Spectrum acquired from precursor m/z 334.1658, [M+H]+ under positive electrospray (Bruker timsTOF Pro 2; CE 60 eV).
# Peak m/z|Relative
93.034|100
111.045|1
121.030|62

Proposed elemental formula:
C18H23NO5
Detected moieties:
carboxylic acid, amide, benzene ring, morpholine
What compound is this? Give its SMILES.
O=C(O)C1COCCN1C(=O)c1cccc(OC2CCCCC2)c1
